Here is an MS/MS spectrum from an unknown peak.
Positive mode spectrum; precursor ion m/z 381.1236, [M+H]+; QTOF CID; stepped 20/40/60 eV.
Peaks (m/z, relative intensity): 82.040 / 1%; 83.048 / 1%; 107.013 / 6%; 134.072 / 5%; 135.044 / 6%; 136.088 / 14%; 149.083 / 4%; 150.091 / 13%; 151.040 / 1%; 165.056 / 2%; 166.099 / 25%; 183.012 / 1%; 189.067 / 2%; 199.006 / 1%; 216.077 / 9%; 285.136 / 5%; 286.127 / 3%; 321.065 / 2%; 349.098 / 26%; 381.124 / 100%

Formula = C16H20N4O5S
Smiles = COCc1nc2n(n1)CCCC2NS(=O)(=O)c1ccc2c(c1)OCCO2
